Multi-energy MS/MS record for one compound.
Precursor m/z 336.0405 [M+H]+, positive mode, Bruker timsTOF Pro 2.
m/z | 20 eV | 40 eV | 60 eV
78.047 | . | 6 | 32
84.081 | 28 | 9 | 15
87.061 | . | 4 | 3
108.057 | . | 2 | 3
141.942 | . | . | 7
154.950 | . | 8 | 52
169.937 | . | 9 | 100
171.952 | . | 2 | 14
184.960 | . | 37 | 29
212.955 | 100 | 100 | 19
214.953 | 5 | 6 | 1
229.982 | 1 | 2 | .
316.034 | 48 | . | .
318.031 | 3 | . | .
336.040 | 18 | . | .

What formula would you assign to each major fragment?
316.034 C13H16BrFNO2+; 212.955 C8H6BrO2+; 184.960 C7H6BrO+; 154.950 C6H4Br+; 84.081 C5H10N+; 78.047 C6H6+
What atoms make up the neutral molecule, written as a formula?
C13H16BrF2NO2
Propose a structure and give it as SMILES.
COc1ccc(Br)c(C(=O)NCCCC(C)(F)F)c1
